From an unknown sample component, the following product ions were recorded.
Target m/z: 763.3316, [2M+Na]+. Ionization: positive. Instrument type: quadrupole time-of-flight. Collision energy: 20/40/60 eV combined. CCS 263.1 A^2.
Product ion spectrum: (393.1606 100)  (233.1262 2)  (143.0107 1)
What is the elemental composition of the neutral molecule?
C18H24F2N2O4
Present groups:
amide; alcohol; benzene ring
Suggested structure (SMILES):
O=C(CNC(=O)c1ccccc1OC(F)F)NCC1(O)CCCCCC1
